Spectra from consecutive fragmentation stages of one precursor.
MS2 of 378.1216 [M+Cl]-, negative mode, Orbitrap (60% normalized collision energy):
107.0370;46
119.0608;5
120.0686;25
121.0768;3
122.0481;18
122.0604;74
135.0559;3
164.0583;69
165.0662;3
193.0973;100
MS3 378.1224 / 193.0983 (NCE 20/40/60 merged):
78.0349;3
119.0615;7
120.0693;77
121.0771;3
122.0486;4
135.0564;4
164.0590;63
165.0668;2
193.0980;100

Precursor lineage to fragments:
C18H21ClN3O4-, minus C8H8ClNO2 gives C10H13N2O2-
Which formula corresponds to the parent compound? C18H21N3O4
Candidate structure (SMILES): CCOC(=O)c1cc(NC(=O)Nc2cccc(OC)c2)c(C)nc1C
